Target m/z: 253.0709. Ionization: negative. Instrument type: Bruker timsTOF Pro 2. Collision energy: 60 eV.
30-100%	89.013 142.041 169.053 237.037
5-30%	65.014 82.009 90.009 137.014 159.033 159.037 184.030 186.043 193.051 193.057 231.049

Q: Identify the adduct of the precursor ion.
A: [M-H]-
Q: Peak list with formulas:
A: 237.037 C10H4F3N4-; 169.053 C9H5N4-; 89.013 C5HN2-
Q: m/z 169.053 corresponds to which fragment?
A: C9H5N4-
Q: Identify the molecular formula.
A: C11H9F3N4
Q: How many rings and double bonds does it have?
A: 8
Q: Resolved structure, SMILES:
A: CNc1cc(C(F)(F)F)nc(-c2ccncc2)n1
